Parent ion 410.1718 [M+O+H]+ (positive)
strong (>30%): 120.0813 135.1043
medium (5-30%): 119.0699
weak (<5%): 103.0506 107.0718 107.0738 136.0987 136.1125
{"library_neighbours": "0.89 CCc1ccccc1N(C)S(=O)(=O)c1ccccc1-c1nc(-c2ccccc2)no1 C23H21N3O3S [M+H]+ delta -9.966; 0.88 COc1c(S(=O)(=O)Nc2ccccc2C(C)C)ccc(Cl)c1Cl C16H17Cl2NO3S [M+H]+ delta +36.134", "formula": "C17H26F3N3O2S", "fragments": "135.1043 C9H13N+; 120.0813 C8H10N+", "smiles": "CC(C)c1cccc(CN2CCC(N(CC(F)(F)F)S(C)(=O)=O)CC2)n1", "instrument": "Bruker timsTOF Pro 2", "collision_energy": "60 eV", "ccs": "192.0"}
